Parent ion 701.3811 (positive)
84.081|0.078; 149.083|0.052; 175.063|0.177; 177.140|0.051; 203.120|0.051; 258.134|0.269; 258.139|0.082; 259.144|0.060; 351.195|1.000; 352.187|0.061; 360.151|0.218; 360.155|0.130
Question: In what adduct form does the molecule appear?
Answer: [2M+H]+
Question: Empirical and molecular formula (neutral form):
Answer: C19H22N6O
Question: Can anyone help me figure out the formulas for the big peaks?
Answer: 351.195 C19H23N6O+, 258.134 C13H16N5O+, 175.063 C8H7N4O+, 149.083 C7H9N4+, 84.081 C5H10N+
Question: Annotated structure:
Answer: c1(-c2n[nH]cc2C(=O)N2CCCC(Nc3ccccc3)C2)cnn(C)c1
Question: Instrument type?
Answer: Bruker timsTOF Pro 2
Question: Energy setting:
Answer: 40 eV
Question: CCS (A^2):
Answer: 253.8
